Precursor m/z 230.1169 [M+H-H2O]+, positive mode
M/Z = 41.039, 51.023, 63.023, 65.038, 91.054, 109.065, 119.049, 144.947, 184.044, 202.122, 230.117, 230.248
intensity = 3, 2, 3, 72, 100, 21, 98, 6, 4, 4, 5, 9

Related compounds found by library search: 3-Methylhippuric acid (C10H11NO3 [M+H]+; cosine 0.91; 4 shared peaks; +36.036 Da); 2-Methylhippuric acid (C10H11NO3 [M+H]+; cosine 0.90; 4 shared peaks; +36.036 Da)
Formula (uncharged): C14H17NO3
Exercise: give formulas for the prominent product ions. 202.122 C13H16NO+; 119.049 C8H7O+; 91.054 C7H7+; 65.038 C5H5+; 63.023 C5H3+
Annotation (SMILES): Cc1ccc(C(=O)N2CCCC(C(=O)O)C2)cc1
Instrument: Orbitrap ID-X, MSn scans merged into one pseudo-MS2
Which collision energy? stepped or merged NCE 20/30/40/60
